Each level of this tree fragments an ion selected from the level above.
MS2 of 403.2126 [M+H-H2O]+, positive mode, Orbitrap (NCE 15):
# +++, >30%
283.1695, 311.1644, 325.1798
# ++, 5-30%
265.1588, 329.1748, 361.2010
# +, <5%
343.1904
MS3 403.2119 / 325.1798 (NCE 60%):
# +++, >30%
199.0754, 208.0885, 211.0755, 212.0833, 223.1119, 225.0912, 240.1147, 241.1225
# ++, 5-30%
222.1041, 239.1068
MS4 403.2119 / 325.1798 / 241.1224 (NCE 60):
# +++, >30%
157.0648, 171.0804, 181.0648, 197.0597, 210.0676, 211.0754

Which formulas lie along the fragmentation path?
C23H31O6+, minus C2H6O3 gives C21H25O3+, minus C5H8O gives C16H17O2+
- Formula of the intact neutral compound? C23H32O7
- Enter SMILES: COC(=O)C1(C)CCC(O)C2(C)c3cc(O)c(C(C)C)cc3C(O)C(OC(C)=O)C12
